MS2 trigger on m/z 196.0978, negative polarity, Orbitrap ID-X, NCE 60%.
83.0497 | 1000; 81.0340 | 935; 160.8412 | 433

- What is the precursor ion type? [M-H]-
- What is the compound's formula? C10H15NO3
- Number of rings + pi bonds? 4
- Propose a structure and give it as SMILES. O=C1CCCCC2(C(=O)O)CCCN12
